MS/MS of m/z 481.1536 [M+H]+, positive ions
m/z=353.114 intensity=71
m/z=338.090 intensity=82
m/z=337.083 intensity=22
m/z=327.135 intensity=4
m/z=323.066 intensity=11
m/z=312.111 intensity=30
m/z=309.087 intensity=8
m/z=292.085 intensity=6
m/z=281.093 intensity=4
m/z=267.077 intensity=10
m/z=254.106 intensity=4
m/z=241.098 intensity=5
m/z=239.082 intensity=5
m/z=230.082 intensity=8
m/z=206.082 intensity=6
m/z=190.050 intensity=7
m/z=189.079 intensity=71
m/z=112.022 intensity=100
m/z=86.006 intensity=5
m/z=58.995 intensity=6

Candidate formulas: C13H28F3N8O2PS2 (-0.6 ppm), C24H24N4O5S (-0.9 ppm), C29H21FN2O4 (-4.6 ppm), C14H31ClFN6O5PS (-4.9 ppm); 180 CHNOPSFCl formulas within 5 ppm. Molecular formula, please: C24H24N4O5S. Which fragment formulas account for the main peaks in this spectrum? 353.114 C19H17N2O5+; 337.083 C18H13N2O5+; 309.087 C17H13N2O4+; 189.079 C11H11NO2+; 112.022 C5H6NS+. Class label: Organic oxygen compounds > Organooxygen compounds > Ethers. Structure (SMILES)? c1cc(Oc2ccc(NC(=O)NC(C)c3nccs3)c(OC)c2)c2cc(OC)c(OC)cc2n1. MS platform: Orbitrap ID-X. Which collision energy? NCE 60.
